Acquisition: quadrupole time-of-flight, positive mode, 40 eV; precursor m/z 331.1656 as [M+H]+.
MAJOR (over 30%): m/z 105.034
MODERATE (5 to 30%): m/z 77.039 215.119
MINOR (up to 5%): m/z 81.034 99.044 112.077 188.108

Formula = C18H22N2O4
Smiles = O=C(c1ccccc1)N1CCC(C(=O)NCC2(C(=O)O)CC2)CC1
